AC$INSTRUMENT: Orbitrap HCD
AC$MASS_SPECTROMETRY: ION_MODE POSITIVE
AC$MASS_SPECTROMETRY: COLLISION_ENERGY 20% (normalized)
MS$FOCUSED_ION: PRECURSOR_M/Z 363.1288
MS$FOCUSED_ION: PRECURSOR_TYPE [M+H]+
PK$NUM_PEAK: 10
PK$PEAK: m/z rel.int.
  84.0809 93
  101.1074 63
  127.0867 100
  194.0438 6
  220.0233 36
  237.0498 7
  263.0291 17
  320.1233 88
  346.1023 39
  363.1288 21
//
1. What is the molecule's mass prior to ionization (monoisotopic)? 362.1213
2. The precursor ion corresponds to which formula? C17H20FN4O2S+
3. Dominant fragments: 346.1023 C17H17FN3O2S+; 320.1233 C16H19FN3OS+; 263.0291 C12H8FN2O2S+; 237.0498 C11H10FN2OS+; 220.0233 C11H7FNOS+; 127.0867 C6H11N2O+; 101.1074 C5H13N2+; 84.0809 C5H10N+
4. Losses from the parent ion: H3N (ammonia) to 346.1023; CHNO (isocyanic acid) to 320.1233
5. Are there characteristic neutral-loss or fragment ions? 84.0809 = tetrahydropyridinium (piperidine type)
6. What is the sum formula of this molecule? C17H19FN4O2S
7. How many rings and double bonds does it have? 10
8. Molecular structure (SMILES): NC(=O)Nc1cc(-c2cccc(F)c2)sc1C(=O)NC1CCCNC1
